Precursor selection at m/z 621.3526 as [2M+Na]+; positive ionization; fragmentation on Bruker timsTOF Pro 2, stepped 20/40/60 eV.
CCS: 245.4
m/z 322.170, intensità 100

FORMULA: C15H23F2N3O
FRAGMENTS: 322.170 C15H23F2N3NaO+
